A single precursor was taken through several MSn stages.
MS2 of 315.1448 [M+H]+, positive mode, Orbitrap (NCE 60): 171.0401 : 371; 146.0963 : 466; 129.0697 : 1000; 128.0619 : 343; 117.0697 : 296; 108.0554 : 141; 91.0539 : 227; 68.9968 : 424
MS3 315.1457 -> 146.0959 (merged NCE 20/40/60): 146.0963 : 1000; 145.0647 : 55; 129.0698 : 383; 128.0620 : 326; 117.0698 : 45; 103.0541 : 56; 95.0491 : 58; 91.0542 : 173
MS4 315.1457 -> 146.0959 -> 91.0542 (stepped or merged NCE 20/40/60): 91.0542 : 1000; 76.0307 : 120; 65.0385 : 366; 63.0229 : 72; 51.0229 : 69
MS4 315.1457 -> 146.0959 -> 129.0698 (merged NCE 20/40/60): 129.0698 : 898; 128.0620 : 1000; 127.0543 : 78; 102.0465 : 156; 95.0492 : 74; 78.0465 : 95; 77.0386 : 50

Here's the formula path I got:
C16H19N4O3+ -(C6H7N3O3)-> C10H12N+ -(C3H5N)-> C7H7+
C16H19N4O3+ -(C6H7N3O3)-> C10H12N+ -(H3N)-> C10H9+
1. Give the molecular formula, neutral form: C16H18N4O3
2. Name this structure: 5-[(3S,4R)-3-amino-4-phenylpyrrolidine-1-carbonyl]-3-methyl-1,2,3,4-tetrahydropyrimidine-2,4-dione
3. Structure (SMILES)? Cn1c(=O)[nH]cc(C(=O)N2CC(N)C(c3ccccc3)C2)c1=O
